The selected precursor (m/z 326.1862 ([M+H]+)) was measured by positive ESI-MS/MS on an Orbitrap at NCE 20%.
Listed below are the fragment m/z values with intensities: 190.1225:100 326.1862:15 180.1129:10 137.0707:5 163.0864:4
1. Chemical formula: C19H23N3O2
2. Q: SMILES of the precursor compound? c1ccccc1C(CC)C(=O)NCCn1cnc(C2CC2)cc1=O
3. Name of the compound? N-[2-(4-cyclopropyl-6-oxo-1,6-dihydropyrimidin-1-yl)ethyl]-2-phenylbutanamide
